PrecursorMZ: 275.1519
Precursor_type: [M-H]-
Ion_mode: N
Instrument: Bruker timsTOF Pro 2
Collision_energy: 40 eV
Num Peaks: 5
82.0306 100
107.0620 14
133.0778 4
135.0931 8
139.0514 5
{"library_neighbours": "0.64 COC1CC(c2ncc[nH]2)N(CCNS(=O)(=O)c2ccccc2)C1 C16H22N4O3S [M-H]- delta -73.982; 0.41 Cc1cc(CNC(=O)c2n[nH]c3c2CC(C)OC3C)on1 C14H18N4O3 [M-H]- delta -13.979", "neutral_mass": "276.1586", "formula": "C14H20N4O2", "fragments": "139.0514 C6H7N2O2-, 135.0931 C8H11N2-, 133.0778 C8H9N2-, 107.0620 C6H7N2-, 82.0306 C4H4NO-", "groups": "amide; lactam; pyrimidine", "smiles": "n1cnc(CC)c(C(=O)NCC2CNC(=O)C2)c1CC", "name": "4,6-diethyl-N-[(5-oxopyrrolidin-3-yl)methyl]pyrimidine-5-carboxamide"}
